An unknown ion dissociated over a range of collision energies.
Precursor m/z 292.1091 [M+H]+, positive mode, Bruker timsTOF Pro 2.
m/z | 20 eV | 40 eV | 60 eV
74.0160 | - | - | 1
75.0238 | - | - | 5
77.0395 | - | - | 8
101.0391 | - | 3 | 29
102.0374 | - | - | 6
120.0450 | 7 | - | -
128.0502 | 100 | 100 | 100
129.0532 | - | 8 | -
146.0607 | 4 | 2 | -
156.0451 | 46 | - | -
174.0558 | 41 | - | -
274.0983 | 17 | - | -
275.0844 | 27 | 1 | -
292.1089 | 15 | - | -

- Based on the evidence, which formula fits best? C17H13N3O2
- Proposed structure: NC(=O)c1cccc(NC(=O)c2nccc3ccccc23)c1
- Identified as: N-(3-carbamoylphenyl)isoquinoline-1-carboxamide
